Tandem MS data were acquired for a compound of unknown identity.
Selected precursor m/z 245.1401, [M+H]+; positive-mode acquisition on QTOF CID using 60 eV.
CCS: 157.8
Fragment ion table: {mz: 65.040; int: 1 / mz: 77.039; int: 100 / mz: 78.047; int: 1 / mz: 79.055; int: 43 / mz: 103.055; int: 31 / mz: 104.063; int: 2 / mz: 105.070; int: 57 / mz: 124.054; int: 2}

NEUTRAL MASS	244.1324
PRECURSOR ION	C13H17N4O+
DIAGNOSTIC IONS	77.039 = phenyl
FORMULA	C13H16N4O
SMILES	Cc1ccccc1CNC(=O)c1n[nH]c(C)c1N
